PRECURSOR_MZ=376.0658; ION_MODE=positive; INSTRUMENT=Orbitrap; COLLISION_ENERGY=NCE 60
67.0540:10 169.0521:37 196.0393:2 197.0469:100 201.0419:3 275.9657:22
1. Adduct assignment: [M+H]+
2. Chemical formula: C17H18BrN3O2
3. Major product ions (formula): 275.9657 C12H7BrNO2+; 197.0469 C12H7NO2+; 169.0521 C11H7NO+
4. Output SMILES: Brc1ccc(Oc2ncccc2C(=O)NCC(N)C2CC2)cc1
